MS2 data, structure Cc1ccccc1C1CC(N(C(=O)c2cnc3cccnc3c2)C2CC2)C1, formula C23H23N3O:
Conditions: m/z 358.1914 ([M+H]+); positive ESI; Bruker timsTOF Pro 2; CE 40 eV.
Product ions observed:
strong (>30%): 105.0705 130.0751 145.1017 159.0558 171.0920
medium (5-30%): 91.0548 117.0703 143.0860 169.0766 185.0714 212.0824
CCS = 196.4
